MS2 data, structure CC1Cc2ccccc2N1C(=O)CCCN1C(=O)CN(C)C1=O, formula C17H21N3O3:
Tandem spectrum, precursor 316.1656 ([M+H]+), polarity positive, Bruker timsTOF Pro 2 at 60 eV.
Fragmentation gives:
70.066 17%
84.045 16%
99.056 100%
106.066 47%
115.054 22%
117.058 15%
126.055 13%
127.051 24%
127.087 14%
132.081 22%
134.097 22%
142.066 15%
Collision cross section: 175.7
